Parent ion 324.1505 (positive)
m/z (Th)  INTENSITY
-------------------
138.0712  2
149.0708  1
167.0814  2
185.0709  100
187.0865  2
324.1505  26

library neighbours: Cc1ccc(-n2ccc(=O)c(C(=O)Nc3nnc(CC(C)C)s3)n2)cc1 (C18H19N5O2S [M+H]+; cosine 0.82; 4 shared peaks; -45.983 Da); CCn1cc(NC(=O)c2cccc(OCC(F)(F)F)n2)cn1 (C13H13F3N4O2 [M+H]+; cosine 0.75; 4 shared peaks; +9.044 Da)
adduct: [M+H]+
candidate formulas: C19H18FN3O (-0.5 ppm), C11H20ClF2N7 (-1.4 ppm), C16H19F2N3O2 (-4.1 ppm), C8H20F3N5O5 (+4.9 ppm); 19 CHNOPSFCl formulas within 5 ppm
formula: C19H18FN3O
precursor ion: C19H19FN3O+
class: Ethers
groups: secondary amine, benzene ring, pyrimidine, aryl fluoride
smiles: Fc1ccccc1CCNCc1cccc(Oc2ncccn2)c1
instrument: Orbitrap ID-X
collision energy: NCE 20%
